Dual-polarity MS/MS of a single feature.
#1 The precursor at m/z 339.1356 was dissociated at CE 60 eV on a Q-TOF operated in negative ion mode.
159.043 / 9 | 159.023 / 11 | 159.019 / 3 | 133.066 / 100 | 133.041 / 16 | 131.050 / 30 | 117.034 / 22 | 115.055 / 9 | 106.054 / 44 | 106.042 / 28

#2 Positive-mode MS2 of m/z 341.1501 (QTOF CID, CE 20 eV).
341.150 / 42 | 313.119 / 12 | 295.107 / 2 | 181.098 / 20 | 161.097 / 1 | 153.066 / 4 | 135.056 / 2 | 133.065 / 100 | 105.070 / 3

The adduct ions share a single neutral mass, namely 340.1429 from 339.1356 as [M-H]-; 340.1428 from 341.1501 as [M+H]+.
Deduce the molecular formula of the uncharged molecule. C19H20N2O4. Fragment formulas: from the [M-H]- precursor, 133.066 C9H9O-; 131.050 C9H7O-; 117.034 C8H5O-; 106.054 C6H6N2-; 106.042 C7H6O-. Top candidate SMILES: CCOC(=O)Nc1ccc(NC(=O)C2CCOc3ccccc32)cc1.
